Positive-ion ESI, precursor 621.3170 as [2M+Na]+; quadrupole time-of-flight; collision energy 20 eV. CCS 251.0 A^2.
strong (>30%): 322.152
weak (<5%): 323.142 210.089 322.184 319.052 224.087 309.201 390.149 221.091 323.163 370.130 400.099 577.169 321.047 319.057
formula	C17H21N3O2
precursor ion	C34H42N6NaO4+
rdbe	9
smiles	C(NC(=O)Nc1c(C)noc1C)(c1ccccc1)C1CCC1
name	1-[cyclobutyl(phenyl)methyl]-3-(3,5-dimethyl-1,2-oxazol-4-yl)urea
